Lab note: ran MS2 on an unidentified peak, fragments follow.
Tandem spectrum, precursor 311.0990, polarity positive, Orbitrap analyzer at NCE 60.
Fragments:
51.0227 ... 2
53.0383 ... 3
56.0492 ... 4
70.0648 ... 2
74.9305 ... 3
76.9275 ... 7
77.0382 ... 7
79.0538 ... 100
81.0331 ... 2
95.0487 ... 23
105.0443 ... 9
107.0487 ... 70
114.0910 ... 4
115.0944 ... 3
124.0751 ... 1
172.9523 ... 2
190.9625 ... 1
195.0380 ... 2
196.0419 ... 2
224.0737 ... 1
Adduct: [M+H-H2O]+
Formula: C15H15F3N2O3
Smiles: O=C(NCCC(O)c1ccco1)Nc1ccc(C(F)(F)F)cc1
